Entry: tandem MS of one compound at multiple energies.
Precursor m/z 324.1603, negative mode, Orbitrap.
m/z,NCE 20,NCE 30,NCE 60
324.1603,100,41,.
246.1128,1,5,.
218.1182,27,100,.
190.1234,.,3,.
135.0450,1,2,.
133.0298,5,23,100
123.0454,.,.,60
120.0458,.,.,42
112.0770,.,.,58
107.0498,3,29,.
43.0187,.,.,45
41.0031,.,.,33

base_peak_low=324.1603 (C20H22NO3-); base_peak_high=133.0298 (C8H5O2-)
Adduct: [M-H]-
Formula: C20H23NO3
Smiles: O=C(Cc1ccc(O)cc1)N1CCCC1CC(O)c1ccccc1
